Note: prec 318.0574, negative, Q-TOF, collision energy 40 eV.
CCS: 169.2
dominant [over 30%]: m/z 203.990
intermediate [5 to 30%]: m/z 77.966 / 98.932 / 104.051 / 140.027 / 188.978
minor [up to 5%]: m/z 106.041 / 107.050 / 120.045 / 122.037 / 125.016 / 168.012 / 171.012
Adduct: [M-H]-
Formula: C13H18ClNO4S
Fragments: 203.990 C7H7ClNO2S-; 188.978 C7H6ClO2S-; 168.012 C7H6NO2S-; 77.966 NO2S-
Rdbe: 5
Smiles: c1(C)cccc(S(=O)(=O)NC(CC(C)C)C(=O)O)c1Cl
